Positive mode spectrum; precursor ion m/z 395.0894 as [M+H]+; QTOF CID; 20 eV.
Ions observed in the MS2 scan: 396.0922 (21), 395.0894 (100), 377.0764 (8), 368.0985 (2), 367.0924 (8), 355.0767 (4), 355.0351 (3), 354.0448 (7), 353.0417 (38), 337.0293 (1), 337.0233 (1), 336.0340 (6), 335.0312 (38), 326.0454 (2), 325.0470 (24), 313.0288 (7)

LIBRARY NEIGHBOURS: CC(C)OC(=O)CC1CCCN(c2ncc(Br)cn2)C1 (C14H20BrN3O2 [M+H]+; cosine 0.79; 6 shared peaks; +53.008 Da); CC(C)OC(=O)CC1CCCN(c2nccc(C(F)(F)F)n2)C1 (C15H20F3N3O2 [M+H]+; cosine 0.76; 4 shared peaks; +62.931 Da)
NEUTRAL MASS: 394.0810
CANDIDATE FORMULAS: C15H17F3N2O5S (+2.8 ppm), C13H24Cl2O9 (+6.1 ppm), C17H22Cl2F2N2S (-7.0 ppm), C15H15FN6O4S (-9.7 ppm); 206 CHNOPSFCl formulas within 10 ppm
FORMULA: C15H17F3N2O5S
FRAGMENTS: 377.0764 C15H16F3N2O4S+; 367.0924 C14H18F3N2O4S+; 353.0417 C12H12F3N2O5S+; 335.0312 C12H10F3N2O4S+; 325.0470 C11H12F3N2O4S+
SMILES: CC(C)N1CCN(S(=O)(=O)c2ccc(C(=O)O)c(C(F)(F)F)c2)CC1=O
